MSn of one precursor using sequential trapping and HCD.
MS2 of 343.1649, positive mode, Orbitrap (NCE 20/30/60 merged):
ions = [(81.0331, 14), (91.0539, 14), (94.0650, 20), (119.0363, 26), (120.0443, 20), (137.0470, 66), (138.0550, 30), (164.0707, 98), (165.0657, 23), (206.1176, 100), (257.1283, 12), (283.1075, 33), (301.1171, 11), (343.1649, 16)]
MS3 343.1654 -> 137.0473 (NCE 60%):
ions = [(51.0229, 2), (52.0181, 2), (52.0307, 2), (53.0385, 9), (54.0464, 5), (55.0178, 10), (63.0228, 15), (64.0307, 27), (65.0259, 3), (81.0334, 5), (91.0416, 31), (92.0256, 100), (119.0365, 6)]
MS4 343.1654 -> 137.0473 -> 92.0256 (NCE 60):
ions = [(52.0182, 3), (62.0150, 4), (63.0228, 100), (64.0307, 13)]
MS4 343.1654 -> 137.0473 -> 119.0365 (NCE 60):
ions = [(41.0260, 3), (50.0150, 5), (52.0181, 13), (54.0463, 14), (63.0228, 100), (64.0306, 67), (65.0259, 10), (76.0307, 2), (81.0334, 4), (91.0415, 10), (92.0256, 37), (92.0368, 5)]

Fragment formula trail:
C19H23N2O4+ -(C12H16NO2)-> C7H7NO2+ -(CH3NO)-> C6H4O+
C19H23N2O4+ -(C12H16NO2)-> C7H7NO2+ -(H2O)-> C7H5NO+
Question: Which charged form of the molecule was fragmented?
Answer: [M+H]+
Question: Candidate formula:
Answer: C19H22N2O4
Question: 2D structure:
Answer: CCOc1cc(C=NNc2ccccc2C(=O)O)ccc1OC(C)C
